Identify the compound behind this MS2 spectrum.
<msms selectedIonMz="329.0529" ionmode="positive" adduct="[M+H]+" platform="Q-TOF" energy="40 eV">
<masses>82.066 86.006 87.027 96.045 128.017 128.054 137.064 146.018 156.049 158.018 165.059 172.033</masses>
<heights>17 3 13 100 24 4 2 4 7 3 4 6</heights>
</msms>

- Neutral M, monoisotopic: 328.0449
- Write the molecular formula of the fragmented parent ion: C14H15ClFN2O2S+
- Major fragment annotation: 172.033 C8H8ClFN+, 158.018 C7H6ClFN+, 146.018 C6H6ClFN+, 96.045 C5H6NO+, 87.027 C4H7S+
- Which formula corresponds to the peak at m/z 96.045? C5H6NO+
- Proposed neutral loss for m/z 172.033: C6H7NO2S
- Top-ranked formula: C14H14ClFN2O2S
- What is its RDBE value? 8
- Detected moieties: amide; thioether; benzene ring; aryl fluoride; aryl chloride
- Please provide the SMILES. Cc1cc(CSC(C)C(=O)Nc2ccc(F)cc2Cl)on1
